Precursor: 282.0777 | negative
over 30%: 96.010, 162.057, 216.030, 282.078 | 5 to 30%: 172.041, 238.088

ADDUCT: [M-H]-
FORMULA: C16H13NO4
SMILES: O=C(O)c1cccc(N2C(=O)C3C4C=CC(C4)C3C2=O)c1
NAME: 3-{3,5-dioxo-4-azatricyclo[5.2.1.0,2,6]dec-8-en-4-yl}benzoic acid
INSTRUMENT: Bruker timsTOF Pro 2
COLLISION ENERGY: 20/40/60 eV combined
CCS: 173.6
